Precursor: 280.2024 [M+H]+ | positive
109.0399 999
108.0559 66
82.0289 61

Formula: C15H25N3O2
Fragments: 109.0399 C5H5N2O+; 108.0559 C5H6N3+; 82.0289 C4H4NO+
Smiles: Cc1c(C(=O)NC2COCC2(C)C)cnn1C(C)(C)C
Instrument: Bruker timsTOF Pro 2
Collision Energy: 60 eV
Ccs: 169.5
